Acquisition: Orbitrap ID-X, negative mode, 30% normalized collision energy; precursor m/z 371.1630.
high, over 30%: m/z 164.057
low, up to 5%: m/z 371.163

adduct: [M-H]-
neutral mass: 372.1710
formula: C18H21FN6O2
groups: tertiary amine; benzene ring; morpholine; pyrazole; pyrimidine; aryl fluoride
smiles: Cn1ncc2c(=O)[nH]c(NCC(c3ccc(F)cc3)N3CCOCC3)nc21
